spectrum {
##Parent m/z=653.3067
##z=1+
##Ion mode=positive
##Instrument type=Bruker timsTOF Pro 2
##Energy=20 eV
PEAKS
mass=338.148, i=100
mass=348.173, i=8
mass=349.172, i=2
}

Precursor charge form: [2M+Na]+. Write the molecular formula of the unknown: C17H21N3O3. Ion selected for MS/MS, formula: C34H42N6NaO6+. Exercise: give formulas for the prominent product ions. 338.148 C17H21N3NaO3+.
